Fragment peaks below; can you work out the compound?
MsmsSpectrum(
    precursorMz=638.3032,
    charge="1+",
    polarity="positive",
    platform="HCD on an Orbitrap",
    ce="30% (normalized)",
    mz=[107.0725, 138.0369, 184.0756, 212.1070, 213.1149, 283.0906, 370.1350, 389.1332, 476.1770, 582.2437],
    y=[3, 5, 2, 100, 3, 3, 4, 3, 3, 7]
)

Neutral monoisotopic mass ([M+H]+): 638.3032 - 1.0073 = 637.2959 Da
We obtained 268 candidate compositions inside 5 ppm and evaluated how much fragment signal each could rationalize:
C31H40FN9O3S +0.1 ppm, 93%
C33H43F4N3O3S -0.3 ppm, 93%
C38H43N3O4S -2.4 ppm, 98%
The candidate C38H43N3O4S wins on explained fragment intensity; error -2.4 ppm, RDBE 19.
Working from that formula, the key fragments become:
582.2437 C34H36N3O4S+, loss of butene (C4H8)
212.1070 C14H14NO+, loss of C24H30N2O3S
Annotated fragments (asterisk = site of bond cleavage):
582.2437 *Sc1c(CC(C)(C)C(=O)O)n(Cc2ccc(-c3ccc(OCC)nc3)cc2)c2ccc(OCc3ccc(C)cn3)cc12
212.1070 *Cc1ccc(-c2ccc(OCC)nc2)cc1
Which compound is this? Fiboflapon, C38H43N3O4S, SMILES CCOc1ccc(-c2ccc(Cn3c(CC(C)(C)C(=O)O)c(SC(C)(C)C)c4cc(OCc5ccc(C)cn5)ccc43)cc2)cn1.
